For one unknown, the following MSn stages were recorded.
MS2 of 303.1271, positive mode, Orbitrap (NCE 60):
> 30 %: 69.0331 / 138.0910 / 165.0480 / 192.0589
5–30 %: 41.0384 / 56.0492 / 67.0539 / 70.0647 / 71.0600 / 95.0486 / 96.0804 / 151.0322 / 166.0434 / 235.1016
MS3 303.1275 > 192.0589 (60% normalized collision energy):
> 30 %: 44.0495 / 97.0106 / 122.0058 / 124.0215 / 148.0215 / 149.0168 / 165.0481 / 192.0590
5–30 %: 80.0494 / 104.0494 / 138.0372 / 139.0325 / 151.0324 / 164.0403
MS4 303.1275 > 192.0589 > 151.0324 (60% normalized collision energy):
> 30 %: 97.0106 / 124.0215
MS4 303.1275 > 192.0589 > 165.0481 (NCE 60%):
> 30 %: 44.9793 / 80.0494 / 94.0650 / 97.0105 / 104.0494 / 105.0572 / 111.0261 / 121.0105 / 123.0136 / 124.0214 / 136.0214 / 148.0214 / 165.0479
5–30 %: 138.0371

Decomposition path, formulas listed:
C15H19N4OS+ -(C6H9NO)-> C9H10N3S+ -(C2H3N)-> C7H7N2S+
C15H19N4OS+ -(C6H9NO)-> C9H10N3S+ -(CHN)-> C8H9N2S+
1. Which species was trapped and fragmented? [M+H]+
2. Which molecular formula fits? C15H18N4OS
3. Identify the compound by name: 1-cyclopropanecarbonyl-4-{7-methylthieno[3,2-d]pyrimidin-4-yl}piperazine
4. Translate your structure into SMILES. Cc1csc2c(N3CCN(C(=O)C4CC4)CC3)ncnc12
